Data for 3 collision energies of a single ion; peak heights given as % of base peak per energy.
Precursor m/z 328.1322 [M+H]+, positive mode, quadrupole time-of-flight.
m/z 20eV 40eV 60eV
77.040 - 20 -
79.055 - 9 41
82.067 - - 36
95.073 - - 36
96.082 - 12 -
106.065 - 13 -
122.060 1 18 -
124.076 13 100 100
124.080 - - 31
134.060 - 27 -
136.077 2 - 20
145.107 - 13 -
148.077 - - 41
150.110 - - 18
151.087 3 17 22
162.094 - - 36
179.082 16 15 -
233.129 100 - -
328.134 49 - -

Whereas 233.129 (C13H17N2O2+) is the most intense fragment under gentle conditions, 124.076 (C7H10NO+) prevails under harsh ones.
Identify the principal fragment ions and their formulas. 233.129 C13H17N2O2+; 179.082 C9H11N2O2+; 151.087 C8H11N2O+; 134.060 C8H8NO+; 124.076 C7H10NO+; 122.060 C7H8NO+; 106.065 C7H8N+; 96.082 C6H10N+
Identify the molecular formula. C14H21N3O4S
Give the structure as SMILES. CNS(=O)(=O)C1CCN(C(=O)c2noc3c2CCCC3)CC1
